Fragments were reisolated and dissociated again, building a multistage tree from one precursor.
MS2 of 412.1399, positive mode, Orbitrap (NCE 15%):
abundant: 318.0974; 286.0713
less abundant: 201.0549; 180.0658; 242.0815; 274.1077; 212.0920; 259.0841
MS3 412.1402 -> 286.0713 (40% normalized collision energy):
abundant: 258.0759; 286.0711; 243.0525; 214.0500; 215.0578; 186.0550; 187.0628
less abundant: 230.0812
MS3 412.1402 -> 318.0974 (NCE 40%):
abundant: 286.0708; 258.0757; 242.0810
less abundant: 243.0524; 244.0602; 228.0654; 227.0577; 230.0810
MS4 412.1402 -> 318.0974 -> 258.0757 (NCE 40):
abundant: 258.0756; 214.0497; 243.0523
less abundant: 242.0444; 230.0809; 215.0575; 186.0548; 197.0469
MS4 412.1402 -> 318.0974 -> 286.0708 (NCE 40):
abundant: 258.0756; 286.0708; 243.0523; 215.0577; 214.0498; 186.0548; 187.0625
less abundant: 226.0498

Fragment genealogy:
C22H22NO7+ -(C7H10O2)-> C15H12NO5+
C22H22NO7+ -(C6H6O)-> C16H16NO6+ -(C2H4O2)-> C14H12NO4+
C22H22NO7+ -(C6H6O)-> C16H16NO6+ -(CH4O)-> C15H12NO5+
Question: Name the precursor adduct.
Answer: [M+H]+
Question: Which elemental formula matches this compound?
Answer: C22H21NO7
Question: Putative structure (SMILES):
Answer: COC(=O)c1cc(OC)c(OC)cc1NC(=O)c1ccoc1COc1ccccc1
